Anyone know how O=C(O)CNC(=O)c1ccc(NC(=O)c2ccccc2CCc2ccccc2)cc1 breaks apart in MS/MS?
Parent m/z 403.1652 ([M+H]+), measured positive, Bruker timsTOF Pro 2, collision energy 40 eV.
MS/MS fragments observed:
209.097 (63), 191.086 (5), 146.024 (5), 131.050 (100), 103.055 (61)
Collision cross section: 204.5
